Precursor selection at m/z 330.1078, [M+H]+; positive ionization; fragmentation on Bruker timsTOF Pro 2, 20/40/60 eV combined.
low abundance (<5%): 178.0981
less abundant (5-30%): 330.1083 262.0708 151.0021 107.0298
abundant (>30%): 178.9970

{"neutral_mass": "329.0998", "fragments": "262.0708 C14H13FNOS+; 178.9970 C9H4FOS+; 178.0981 C9H12N3O+; 151.0021 C8H4FS+", "formula": "C17H16FN3OS", "smiles": "c12cc(C(=O)N3CCCC(n4cccn4)C3)sc1cccc2F"}
